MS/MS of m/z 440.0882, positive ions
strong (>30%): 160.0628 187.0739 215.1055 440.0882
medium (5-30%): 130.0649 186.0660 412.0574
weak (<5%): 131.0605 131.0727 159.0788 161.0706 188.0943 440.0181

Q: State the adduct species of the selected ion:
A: [M+H]+
Q: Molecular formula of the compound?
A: C19H16F3N3O4S
Q: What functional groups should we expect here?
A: aniline nitrogen; sulfonamide; benzene ring; trifluoromethyl
Q: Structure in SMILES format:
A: c1cc(S(=O)(=O)Nc2cccc(-c3ccc(OCC)nn3)c2)ccc1OC(F)(F)F
Q: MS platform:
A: Orbitrap ID-X
Q: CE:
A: merged NCE 20/45/60
